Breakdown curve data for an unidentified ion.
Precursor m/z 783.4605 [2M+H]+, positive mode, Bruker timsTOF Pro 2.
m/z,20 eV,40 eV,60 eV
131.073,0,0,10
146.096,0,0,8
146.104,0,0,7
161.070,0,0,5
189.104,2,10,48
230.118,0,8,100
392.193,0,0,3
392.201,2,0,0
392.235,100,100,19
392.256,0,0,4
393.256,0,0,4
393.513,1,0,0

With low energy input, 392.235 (C24H30N3O2+) is the prominent product ion; with high energy input, 230.118 (C14H16NO2+) is.
Major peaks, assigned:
392.235 C24H30N3O2+; 230.118 C14H16NO2+; 189.104 C11H13N2O+
What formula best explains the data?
C24H29N3O2
Best-matching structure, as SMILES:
CCCn1c(C)c(C(=O)N2CCC(c3ccncc3)CC2)c2cc(OC)ccc21
Name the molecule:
5-methoxy-2-methyl-1-propyl-3-[4-(pyridin-4-yl)piperidine-1-carbonyl]-1H-indole
